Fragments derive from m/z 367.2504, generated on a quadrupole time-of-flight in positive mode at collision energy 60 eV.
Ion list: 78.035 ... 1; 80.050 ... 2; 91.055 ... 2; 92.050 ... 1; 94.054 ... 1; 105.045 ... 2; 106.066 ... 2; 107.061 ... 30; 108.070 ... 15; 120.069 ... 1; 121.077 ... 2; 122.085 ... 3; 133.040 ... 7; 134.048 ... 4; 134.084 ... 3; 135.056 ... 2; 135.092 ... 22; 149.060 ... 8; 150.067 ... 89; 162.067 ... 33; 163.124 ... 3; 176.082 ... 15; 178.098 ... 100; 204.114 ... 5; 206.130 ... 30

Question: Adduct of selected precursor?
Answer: [M+H]+
Question: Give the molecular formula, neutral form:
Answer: C22H30N4O
Question: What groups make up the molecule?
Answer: urea, benzene ring, pyridine, pyrrolidine
Question: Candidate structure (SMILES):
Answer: CCN(CC)c1ccc(CNC(=O)N2CCCC2Cc2ccccc2)cn1
Question: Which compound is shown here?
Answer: 2-benzyl-N-{[6-(diethylamino)pyridin-3-yl]methyl}pyrrolidine-1-carboxamide
